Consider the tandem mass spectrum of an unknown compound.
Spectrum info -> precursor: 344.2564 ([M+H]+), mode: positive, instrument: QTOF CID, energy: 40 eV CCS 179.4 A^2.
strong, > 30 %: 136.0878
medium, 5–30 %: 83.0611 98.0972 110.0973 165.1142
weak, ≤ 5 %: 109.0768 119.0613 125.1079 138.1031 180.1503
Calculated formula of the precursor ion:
C18H30N7+
Main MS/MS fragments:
165.1142 C8H13N4+, 138.1031 C7H12N3+, 136.0878 C7H10N3+, 125.1079 C7H13N2+, 110.0973 C7H12N+, 109.0768 C6H9N2+, 98.0972 C6H12N+, 83.0611 C4H7N2+
Which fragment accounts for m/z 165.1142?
C8H13N4+
Identify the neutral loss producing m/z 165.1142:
C10H17N3
Molecular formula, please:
C18H29N7
RDBE:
8
Structure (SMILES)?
c1(CNCC2CCCN(C)C2c2cncn2C)cnc(N(C)C)nc1
